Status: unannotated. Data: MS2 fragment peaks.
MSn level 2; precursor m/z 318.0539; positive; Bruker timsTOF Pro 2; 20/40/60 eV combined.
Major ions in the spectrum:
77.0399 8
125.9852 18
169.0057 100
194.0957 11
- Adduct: [M+H-CH3OH]+
- Which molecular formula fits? C17H16ClNO5
- Putative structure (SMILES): COC(=O)c1ccc(NC(=O)c2c(Cl)cccc2OC)cc1OC
